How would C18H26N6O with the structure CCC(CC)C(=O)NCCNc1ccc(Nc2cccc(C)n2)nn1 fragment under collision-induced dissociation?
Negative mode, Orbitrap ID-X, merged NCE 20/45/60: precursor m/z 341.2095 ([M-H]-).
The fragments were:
+++ (over 30%): 341.2080	200.0928
++ (5 to 30%): 243.1350	226.1084	199.0845	171.0788	114.0914	107.0606	41.9980
